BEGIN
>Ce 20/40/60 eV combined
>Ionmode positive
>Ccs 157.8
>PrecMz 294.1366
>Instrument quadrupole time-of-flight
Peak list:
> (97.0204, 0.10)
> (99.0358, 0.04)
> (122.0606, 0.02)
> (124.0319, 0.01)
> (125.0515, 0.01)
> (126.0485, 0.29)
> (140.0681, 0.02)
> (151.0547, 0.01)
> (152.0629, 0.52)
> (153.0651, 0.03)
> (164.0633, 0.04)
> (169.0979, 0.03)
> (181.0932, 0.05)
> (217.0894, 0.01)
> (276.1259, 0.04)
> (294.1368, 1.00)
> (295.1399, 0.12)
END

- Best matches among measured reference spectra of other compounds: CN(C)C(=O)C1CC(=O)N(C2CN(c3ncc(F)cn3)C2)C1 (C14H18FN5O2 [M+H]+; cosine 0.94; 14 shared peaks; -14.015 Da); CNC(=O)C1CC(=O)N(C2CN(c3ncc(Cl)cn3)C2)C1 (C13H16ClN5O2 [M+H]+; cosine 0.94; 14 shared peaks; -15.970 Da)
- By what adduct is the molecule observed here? [M+H]+
- Neutral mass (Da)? 293.1288
- Formula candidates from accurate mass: C13H16FN5O2 (+1.8 ppm), C13H19N5OS (-5.8 ppm), C14H25Cl2NO (-6.8 ppm), C8H19N7O3S (+7.9 ppm); 21 CHNOPSFCl formulas within 10 ppm
- what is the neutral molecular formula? C13H16FN5O2
- Give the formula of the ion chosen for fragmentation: C13H17FN5O2+
- Connectivity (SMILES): O=C1CC(C(=O)NC)CN1C1CN(c2ncc(F)cn2)C1
